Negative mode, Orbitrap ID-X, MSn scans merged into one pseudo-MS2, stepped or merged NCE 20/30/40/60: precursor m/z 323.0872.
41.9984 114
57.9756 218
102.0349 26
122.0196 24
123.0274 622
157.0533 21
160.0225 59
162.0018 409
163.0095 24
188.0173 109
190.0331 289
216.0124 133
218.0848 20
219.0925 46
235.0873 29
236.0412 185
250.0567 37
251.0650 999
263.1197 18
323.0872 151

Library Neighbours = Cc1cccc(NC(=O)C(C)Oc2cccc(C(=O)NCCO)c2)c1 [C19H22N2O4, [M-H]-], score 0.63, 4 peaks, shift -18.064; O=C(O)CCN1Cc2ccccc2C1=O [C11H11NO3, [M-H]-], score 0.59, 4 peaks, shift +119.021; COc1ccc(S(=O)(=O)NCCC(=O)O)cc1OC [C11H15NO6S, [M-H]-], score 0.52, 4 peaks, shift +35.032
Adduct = [M-H]-
Candidate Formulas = C9H17ClN6O5 (-1.3 ppm), C18H16N2O2S (+3.8 ppm), C10H12F4N6O2 (-4.0 ppm); 37 CHNOPSFCl formulas within 5 ppm
Formula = C18H16N2O2S
Fragments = 251.0650 C15H11N2S-; 162.0018 C8H4NOS-; 123.0274 C7H7S-
Rdbe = 12
Smiles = Cc1ccc(N2C(=O)CCSC23C(=O)Nc2ccccc23)cc1
Name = 2,4'-dioxo-3'-(4-methylphenyl)-spiro[indoline-3,2'-[1,3]-thiazinane]
